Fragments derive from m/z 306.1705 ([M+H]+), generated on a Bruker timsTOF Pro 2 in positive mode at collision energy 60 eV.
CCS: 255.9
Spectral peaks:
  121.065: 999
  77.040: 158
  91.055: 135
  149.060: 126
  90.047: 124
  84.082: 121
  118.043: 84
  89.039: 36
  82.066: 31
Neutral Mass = 305.1627
Formula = C17H23NO4
Rdbe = 7
Groups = ester; amide; methoxy; benzene ring; pyrrolidine
Name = methyl 4-{2-[3-(ethoxymethyl)pyrrolidin-1-yl]-2-oxoethyl}benzoate
Smiles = c1(C(=O)OC)ccc(CC(=O)N2CCC(COCC)C2)cc1
